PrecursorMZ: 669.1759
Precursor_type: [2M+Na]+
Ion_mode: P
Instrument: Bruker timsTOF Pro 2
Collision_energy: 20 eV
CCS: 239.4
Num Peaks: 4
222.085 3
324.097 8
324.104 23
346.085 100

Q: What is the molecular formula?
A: C14H17N3O4S
Q: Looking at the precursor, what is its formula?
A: C28H34N6NaO8S2+
Q: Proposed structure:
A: O=S(=O)(NCc1noc(-c2ccco2)n1)C1C2CCCCC21
